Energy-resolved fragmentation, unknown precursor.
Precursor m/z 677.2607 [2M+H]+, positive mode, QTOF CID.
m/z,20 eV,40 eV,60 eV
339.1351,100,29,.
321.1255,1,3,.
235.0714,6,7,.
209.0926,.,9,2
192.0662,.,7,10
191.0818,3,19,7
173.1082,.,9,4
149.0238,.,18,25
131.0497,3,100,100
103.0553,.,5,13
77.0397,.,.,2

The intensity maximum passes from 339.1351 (C19H19N2O4+) at low energy to 131.0497 (C9H7O+) at high energy.
Q: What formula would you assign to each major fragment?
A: 339.1351 C19H19N2O4+; 192.0662 C10H10NO3+; 191.0818 C10H11N2O2+; 149.0238 C8H5O3+; 131.0497 C9H7O+; 103.0553 C8H7+
Q: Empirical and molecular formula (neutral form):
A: C19H18N2O4
Q: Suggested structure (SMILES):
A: O=C1CC(c2ccccc2)N(C(=O)c2ccc(C(=O)O)cc2)CCN1
